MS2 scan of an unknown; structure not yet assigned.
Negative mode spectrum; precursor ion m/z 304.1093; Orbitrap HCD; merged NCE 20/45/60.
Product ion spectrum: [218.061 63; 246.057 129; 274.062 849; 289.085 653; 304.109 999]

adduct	[M-H]-
formula	C18H15N3O2
groups	methoxy; benzene ring; pyridine; pyrazole
smiles	COc1ccc(-c2n[nH]c3c2cnc2ccc(OC)cc23)cc1
